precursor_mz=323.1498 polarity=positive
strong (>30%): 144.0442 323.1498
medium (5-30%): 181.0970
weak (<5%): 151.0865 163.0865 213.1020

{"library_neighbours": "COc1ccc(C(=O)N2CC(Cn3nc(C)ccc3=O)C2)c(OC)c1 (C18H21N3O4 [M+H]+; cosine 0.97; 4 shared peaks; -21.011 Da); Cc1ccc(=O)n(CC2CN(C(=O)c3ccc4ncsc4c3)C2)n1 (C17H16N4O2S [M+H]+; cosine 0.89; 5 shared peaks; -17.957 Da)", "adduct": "[M+H]+", "formula": "C18H18N4O2", "fragments": "163.0865 C9H11N2O+, 144.0442 C9H6NO+", "groups": "amide; benzene ring; indole", "smiles": "Cc1ccc(=O)n(CC2CN(C(=O)c3ccc4cc[nH]c4c3)C2)n1", "instrument": "Orbitrap ID-X", "collision_energy": "NCE 15"}
